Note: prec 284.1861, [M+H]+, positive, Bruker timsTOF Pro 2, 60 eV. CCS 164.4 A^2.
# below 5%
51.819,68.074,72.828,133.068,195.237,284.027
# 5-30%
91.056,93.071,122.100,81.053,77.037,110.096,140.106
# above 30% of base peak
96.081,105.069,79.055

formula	C15H25NO4
smiles	O=C(O)CCC1CCCN(C(=O)CC2CCCCO2)C1
